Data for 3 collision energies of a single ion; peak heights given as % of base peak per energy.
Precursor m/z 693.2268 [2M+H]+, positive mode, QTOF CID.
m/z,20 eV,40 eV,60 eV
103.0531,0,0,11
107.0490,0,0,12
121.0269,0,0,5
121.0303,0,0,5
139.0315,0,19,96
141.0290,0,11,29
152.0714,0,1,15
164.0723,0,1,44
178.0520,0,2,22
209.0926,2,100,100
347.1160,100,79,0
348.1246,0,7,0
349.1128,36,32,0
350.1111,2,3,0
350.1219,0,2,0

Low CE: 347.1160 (C18H20ClN2O3+) most intense. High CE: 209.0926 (C10H13N2O3+) most intense.
Question: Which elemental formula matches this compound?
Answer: C18H19ClN2O3
Question: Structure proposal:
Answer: CNC(=O)c1ccc(OCC(=O)NC(C)c2ccccc2Cl)cc1
Question: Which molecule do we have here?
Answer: 4-({[1-(2-chlorophenyl)ethyl]carbamoyl}methoxy)-N-methylbenzamide
